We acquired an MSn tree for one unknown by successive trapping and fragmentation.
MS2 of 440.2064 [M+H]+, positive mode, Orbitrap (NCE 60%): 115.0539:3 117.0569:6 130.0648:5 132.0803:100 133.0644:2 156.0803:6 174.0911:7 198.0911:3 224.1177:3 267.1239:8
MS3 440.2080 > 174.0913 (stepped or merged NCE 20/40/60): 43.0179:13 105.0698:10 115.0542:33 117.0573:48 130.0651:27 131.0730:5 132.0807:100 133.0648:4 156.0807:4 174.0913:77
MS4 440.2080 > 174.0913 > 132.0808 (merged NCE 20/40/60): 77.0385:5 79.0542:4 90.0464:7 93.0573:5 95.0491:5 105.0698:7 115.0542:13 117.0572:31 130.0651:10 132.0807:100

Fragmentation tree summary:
C26H26N5O2+ -(C15H14N4O)-> C11H12NO+ -(C2H2O)-> C9H10N+
What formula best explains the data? C26H25N5O2
Deduced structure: CC(=O)N1CCC(NC(=O)c2cc(-c3ccccc3)nc3c2c(C)nn3C)c2ccccc21
